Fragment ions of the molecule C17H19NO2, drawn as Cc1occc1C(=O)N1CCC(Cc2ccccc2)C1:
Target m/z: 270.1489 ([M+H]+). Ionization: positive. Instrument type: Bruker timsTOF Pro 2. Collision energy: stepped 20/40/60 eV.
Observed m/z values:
```
91.055 | 25 C7H7+
105.070 | 2 C8H9+
109.029 | 100 C6H5O2+
115.055 | 5 C9H7+
117.070 | 9 C9H9+
143.086 | 3 C11H11+
145.101 | 7 C11H13+
270.149 | 89 C17H20NO2+
```
